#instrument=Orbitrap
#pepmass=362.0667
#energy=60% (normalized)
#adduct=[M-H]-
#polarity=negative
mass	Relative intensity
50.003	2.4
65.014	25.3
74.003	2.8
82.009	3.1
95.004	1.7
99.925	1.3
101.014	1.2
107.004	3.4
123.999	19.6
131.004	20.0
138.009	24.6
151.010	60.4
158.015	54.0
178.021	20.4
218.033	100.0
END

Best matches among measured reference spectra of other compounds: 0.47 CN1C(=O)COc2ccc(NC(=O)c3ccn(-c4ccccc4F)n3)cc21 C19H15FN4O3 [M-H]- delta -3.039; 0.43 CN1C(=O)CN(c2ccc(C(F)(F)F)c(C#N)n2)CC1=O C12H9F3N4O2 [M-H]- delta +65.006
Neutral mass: 363.0743
Which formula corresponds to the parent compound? C16H9F4N5O
Can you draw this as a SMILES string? C(#N)c1ccc(NC(=O)c2cc3nc(C(F)F)cc(C(F)F)n3n2)cc1
